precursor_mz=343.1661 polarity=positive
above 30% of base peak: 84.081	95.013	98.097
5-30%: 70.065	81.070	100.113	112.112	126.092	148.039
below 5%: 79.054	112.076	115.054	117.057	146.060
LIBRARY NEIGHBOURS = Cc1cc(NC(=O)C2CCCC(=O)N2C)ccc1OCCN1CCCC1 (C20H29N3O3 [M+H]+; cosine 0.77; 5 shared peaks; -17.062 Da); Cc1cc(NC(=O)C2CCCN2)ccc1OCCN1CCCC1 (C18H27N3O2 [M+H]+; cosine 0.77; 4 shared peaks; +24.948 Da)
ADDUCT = [M+H]+
FORMULA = C19H22N2O4
FRAGMENTS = 148.039 C8H6NO2+; 126.092 C7H12NO+; 112.112 C7H14N+; 98.097 C6H12N+; 95.013 C5H3O2+; 84.081 C5H10N+; 81.070 C6H9+; 70.065 C4H8N+
SMILES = O=C(Nc1cccc(OCC(=O)N2CCCCCC2)c1)c1ccco1
INSTRUMENT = Bruker timsTOF Pro 2
COLLISION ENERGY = 60 eV
CCS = 179.7
